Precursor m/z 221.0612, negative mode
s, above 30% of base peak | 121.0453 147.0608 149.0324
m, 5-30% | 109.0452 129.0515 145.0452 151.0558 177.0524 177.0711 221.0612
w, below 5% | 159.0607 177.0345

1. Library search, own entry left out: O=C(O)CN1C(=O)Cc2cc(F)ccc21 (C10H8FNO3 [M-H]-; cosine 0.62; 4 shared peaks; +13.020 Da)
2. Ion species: [M-H]-
3. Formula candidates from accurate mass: C15H10O2 (+1.8 ppm), C9H16Cl2N2 (-2.6 ppm), C12H11FO3 (-3.4 ppm), C5H8F2N6O2 (+3.6 ppm), C7H14N2O4S (+4.7 ppm); 10 CHNOPSFCl formulas within 5 ppm
4. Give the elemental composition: C12H11FO3
5. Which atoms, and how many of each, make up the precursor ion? C12H10FO3-
6. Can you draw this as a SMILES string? O=C(O)C1C2CC1(c1cccc(F)c1)CO2
7. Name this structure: 4-(3-Fluorophenyl)-2-oxabicyclo[2.1.1]hexane-5-carboxylic acid
8. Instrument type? Orbitrap ID-X
9. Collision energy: NCE 30
